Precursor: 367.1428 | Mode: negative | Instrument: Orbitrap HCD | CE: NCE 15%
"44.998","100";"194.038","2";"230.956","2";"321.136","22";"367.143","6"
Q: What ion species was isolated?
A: [M+HCOO]-
Q: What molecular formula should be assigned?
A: C17H23ClN2O2
Q: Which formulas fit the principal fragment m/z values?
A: 321.136 C17H22ClN2O2-
Q: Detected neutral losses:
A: CH2O2 (formic acid from the adduct) to 321.136
Q: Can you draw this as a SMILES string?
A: CCC(NC(=O)N1C2CCC1C(CO)C2)c1ccc(Cl)cc1
